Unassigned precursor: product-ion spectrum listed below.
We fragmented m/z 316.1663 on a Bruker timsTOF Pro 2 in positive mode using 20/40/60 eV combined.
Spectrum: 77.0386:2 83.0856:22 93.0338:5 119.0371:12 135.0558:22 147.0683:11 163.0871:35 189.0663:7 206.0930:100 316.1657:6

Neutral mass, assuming [M+H]+: 316.1663 - 1.0073 = 315.1590 Da.
A 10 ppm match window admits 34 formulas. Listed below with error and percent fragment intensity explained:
C10H21N9OS +0.1 ppm, 97%
C17H21N3O3 +2.3 ppm, 100%
C12H22ClN7O +5.0 ppm, 100%
Result: C17H21N3O3 (+2.3 ppm, RDBE 9). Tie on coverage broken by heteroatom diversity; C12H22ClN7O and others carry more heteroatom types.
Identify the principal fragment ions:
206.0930 C10H12N3O2+, loss of C7H10O
189.0663 C10H9N2O2+, loss of C7H13NO
163.0871 C9H11N2O+, loss of C8H11NO2
135.0558 C7H7N2O+, loss of C10H15NO2
93.0338 C6H5O+, loss of C11H17N3O2
83.0856 C6H11+, loss of C11H11N3O3
The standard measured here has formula C17H21N3O3 and structure CCOc1ccc(-c2nnc(NC(=O)C3CCCCC3)o2)cc1.
